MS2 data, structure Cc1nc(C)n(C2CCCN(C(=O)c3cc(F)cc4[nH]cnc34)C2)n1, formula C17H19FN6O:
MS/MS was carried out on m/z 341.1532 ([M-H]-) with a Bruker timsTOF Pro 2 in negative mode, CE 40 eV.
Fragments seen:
<pre>
96.057; 100
244.090; 58
135.036; 15
134.029; 5
341.153; 5
178.042; 3
</pre>
Collision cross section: 179.4
